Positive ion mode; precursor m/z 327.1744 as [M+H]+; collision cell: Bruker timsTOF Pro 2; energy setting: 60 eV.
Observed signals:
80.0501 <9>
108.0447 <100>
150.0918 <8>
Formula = C16H26N2O3S
Smiles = Cc1c(C(=O)NC2CCCCC2S(C)(=O)=O)ccn1C(C)C
